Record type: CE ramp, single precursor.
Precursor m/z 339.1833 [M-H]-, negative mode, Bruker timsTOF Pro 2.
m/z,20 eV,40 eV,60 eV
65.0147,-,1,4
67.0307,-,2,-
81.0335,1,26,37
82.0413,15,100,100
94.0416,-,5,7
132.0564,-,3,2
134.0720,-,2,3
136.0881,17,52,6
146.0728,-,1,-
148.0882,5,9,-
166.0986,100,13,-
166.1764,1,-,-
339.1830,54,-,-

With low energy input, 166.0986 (C8H12N3O-) is the prominent product ion; with high energy input, 82.0413 (C3H4N3-) is.
Fragments	166.0986 C8H12N3O-, 136.0881 C7H10N3-, 82.0413 C3H4N3-
Formula	C19H24N4O2
Smiles	C1COCC1Cn1nccc1NC(=O)NCc1ccc(C2CC2)cc1
Name	1-[(4-cyclopropylphenyl)methyl]-3-{1-[(oxolan-3-yl)methyl]-1H-pyrazol-5-yl}urea
